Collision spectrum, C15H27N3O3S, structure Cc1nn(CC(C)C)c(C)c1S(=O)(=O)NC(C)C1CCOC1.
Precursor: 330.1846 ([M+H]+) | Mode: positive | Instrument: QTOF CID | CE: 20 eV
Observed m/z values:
Big peaks [over 30%]: [215.086 [C9H15N2O2S+] 330.185 [C15H28N3O3S+]]
Mid-size peaks [5 to 30%]: [233.097 232.112 [C9H18N3O2S+] 99.081 [C6H11O+] 301.159 [C14H25N2O3S+]]
Small peaks [up to 5%]: [153.139 [C9H17N2+]]
